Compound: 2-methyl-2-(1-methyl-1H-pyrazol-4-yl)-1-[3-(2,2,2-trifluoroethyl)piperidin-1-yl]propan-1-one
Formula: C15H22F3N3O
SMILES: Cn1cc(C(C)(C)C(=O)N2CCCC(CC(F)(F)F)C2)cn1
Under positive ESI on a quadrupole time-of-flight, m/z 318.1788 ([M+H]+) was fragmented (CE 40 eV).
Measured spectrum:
mid: 82.0653 / 83.0604 / 83.0729 / 208.1312 / 318.1795
high: 109.0762 / 123.0921
Ion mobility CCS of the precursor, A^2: 172.4
